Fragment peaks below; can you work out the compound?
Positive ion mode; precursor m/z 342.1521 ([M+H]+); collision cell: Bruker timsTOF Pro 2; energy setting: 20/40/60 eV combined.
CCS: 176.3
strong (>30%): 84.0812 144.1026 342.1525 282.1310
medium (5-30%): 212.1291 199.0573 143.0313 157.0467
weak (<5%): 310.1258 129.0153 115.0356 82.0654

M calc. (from [M+H]+): 342.1521 - 1.0073 = 341.1448 Da
For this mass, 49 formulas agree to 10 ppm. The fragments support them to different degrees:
C10H21F2N7O2S +0.8 ppm, 90%
C12H27N3O4S2 +1.5 ppm, 94%
C17H21F2NO4 +2.8 ppm, 98%
C11H22F2N5O3P +5.8 ppm, 93%
C10H18F3N7O3 +7.3 ppm, 90%
The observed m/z 115.0356 matches C6H5F2+, which is contained in C17H21F2NO4 and absent from C12H27N3O4S2.
Note: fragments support C17H21F2NO4 best. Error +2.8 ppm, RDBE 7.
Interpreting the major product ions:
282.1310 C15H18F2NO2+, loss of C2H4O2
199.0573 C10H9F2O2+, loss of C7H13NO2
144.1026 C7H14NO2+, loss of C10H8F2O2
143.0313 C7H5F2O+, loss of C10H17NO3
84.0812 C5H10N+, loss of C12H12F2O4
Substructure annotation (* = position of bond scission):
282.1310 *C1(C)CCCN1C(=O)CCCOc1ccc(F)cc1F
199.0573 *C(=O)CCCOc1ccc(F)cc1F
144.1026 *N1CCCC1(C)C(=O)OC
143.0313 *COc1ccc(F)cc1F
Conclusion: methyl (2S)-1-[4-(2,4-difluorophenoxy)butanoyl]-2-methylpyrrolidine-2-carboxylate, C17H21F2NO4, COC(=O)C1(C)CCCN1C(=O)CCCOc1ccc(F)cc1F.
